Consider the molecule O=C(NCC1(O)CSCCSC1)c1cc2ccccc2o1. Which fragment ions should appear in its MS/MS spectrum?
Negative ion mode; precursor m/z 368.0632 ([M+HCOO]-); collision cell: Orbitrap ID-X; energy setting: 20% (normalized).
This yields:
strong (>30%): 322.0565
medium (5-30%): 44.9976 262.0532 304.0459
weak (<5%): 204.0150 216.0654
